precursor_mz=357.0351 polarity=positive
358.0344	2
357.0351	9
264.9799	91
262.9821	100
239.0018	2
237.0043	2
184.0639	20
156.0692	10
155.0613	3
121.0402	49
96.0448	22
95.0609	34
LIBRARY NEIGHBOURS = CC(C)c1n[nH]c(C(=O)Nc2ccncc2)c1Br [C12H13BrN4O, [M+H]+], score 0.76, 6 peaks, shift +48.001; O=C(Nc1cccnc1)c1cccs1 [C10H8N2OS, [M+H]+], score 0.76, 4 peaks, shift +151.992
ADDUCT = [M+H]+
NEUTRAL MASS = 356.0273
FORMULA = C16H13BrN4O
PRECURSOR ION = C16H14BrN4O+
FRAGMENTS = 262.9821 C11H8BrN2O+, 184.0639 C11H8N2O+, 156.0692 C10H8N2+, 121.0402 C6H5N2O+, 95.0609 C5H7N2+
RDBE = 12
SMILES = Cc1c(C(=O)Nc2cccnc2)cnn1-c1ccc(Br)cc1
NAME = 1-(4-bromophenyl)-5-methyl-N-(pyridin-3-yl)-1H-pyrazole-4-carboxamide
INSTRUMENT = Bruker timsTOF Pro 2
COLLISION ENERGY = 40 eV
CCS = 185.3
